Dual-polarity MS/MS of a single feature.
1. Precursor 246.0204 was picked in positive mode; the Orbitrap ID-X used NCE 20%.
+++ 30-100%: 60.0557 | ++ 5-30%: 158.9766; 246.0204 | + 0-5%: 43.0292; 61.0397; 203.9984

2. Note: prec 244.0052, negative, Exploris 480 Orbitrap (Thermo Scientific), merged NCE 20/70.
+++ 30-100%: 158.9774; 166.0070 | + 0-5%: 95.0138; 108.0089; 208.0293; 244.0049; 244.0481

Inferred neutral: 245.0131 from 246.0204 as [M+H]+; 245.0125 from 244.0052 as [M-H]-
{"formula": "C9H9Cl2N3O", "fragments": "from the [M+H]+ precursor, 158.9766 C7H5Cl2+; 60.0557 CH6N3+", "smiles": "NC(N)=NC(=O)Cc1c(Cl)cccc1Cl", "name": "guanfacine"}
